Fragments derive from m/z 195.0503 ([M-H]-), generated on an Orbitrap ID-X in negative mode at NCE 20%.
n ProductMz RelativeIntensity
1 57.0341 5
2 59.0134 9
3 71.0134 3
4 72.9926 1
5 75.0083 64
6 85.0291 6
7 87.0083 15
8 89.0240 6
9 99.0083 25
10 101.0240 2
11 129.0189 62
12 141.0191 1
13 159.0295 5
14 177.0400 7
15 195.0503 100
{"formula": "C6H12O7", "groups": "carboxylic acid, alcohol", "smiles": "O=C(O)C(O)C(O)C(O)C(O)CO", "name": "gluconic acid"}
